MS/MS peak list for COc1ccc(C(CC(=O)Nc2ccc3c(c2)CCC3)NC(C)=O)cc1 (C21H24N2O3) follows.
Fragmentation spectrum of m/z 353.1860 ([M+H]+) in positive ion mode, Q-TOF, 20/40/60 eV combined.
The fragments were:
135.0810 100% (C9H11O+)
120.0572 26% (C8H8O+)
132.0811 26% (C9H10N+)
178.0866 21% (C10H12NO2+)
105.0703 20% (C8H9+)
160.0762 20% (C10H10NO+)
161.0601 20% (C10H9O2+)
